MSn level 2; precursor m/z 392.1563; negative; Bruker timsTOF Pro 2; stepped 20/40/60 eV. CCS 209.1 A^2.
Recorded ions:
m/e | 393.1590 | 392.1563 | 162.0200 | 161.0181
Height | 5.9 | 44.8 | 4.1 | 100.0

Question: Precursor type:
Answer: [M-H]-
Question: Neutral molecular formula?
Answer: C21H23N5OS
Question: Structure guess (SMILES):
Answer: CN1CCN(Cc2cccc(NC(=O)c3cnc(-c4ccncc4)s3)c2)CC1
